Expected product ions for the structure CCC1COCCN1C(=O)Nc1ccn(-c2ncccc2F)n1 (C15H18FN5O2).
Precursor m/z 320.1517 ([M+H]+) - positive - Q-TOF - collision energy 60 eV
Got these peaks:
96.026(93) (C5H3FN+), 107.030(17), 122.041(45), 134.041(39), 135.045(48), 137.052(20), 149.052(100), 205.053(39) (C9H6FN4O+)
